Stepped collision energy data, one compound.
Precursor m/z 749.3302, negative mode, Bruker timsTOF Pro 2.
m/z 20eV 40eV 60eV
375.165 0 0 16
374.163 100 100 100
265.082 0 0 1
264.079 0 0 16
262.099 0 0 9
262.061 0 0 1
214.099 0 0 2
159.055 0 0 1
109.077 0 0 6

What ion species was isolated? [2M-H]-. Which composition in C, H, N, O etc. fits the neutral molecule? C21H21N5O2. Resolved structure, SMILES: CCCc1cc(C(=O)Nc2ccc3c(c2)CCN3C(=O)c2cccnc2)[nH]n1.
